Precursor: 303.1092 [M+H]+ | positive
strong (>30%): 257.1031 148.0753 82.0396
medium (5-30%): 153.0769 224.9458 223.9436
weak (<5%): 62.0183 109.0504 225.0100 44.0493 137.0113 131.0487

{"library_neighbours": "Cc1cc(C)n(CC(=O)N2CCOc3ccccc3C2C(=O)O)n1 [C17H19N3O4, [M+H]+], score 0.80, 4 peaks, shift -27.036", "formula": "C14H14N4O4", "fragments": "257.1031 C13H13N4O2+, 137.0113 C6H3NO3+, 44.0493 C2H6N+", "neutral_losses": "CH2O2 (formic acid (or H2O + CO)) to 257.1031", "smiles": "O=C(O)C1c2ccccc2OCCN1C(=O)Cn1nccn1", "instrument": "Orbitrap ID-X", "collision_energy": "stepped or merged NCE 15/20/60"}
